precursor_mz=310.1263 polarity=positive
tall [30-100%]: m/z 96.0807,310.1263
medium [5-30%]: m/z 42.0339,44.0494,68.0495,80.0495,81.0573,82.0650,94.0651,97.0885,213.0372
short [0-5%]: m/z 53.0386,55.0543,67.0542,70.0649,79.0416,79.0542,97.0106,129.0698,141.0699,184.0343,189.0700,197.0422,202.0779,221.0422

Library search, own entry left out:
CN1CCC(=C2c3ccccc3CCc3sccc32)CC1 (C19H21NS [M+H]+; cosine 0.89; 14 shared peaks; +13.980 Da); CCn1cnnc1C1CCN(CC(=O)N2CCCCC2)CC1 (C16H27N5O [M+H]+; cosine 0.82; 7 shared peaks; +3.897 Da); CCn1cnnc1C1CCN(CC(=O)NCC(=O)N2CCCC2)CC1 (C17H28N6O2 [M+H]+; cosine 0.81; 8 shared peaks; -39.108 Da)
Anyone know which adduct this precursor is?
[M+H]+
Possible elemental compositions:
C19H19NOS (+0.9 ppm), C9H17F2N7OS (+2.2 ppm), C7H19F3N5O3P (+4.1 ppm); 17 CHNOPSFCl formulas within 5 ppm
Which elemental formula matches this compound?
C19H19NOS
Main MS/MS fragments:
96.0807 C6H10N+; 94.0651 C6H8N+; 81.0573 C5H7N+; 80.0495 C5H6N+; 42.0339 C2H4N+
Structure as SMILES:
c12ccccc1C(=C1CCN(C)CC1)c1ccsc1C(=O)C2
Compound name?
ketotifen
Instrument:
Orbitrap ID-X, MSn scans merged into one pseudo-MS2
CE:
merged NCE 20/40/45/60
